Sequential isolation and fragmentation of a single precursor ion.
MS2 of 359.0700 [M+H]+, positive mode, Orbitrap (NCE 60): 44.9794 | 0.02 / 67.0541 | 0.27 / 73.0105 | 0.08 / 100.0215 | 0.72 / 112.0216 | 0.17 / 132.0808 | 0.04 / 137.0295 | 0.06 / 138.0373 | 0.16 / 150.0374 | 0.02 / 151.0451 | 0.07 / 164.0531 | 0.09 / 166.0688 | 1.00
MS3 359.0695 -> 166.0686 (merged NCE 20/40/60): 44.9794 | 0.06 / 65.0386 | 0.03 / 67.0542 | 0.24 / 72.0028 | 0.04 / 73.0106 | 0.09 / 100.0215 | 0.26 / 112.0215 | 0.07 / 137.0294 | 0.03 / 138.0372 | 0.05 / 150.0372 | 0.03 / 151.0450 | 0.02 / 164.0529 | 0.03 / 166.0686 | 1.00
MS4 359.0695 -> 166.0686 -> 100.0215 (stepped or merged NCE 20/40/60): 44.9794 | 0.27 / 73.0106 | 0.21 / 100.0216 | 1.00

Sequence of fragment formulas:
C15H17F2N2O2S2+ -(C6H5F2NO2S)-> C9H12NS+ -(C5H6)-> C4H6NS+
Molecular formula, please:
C15H16F2N2O2S2
Structural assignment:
Fc1cccc(F)c1S(=O)(=O)NC1(c2nc(C)cs2)CCCC1
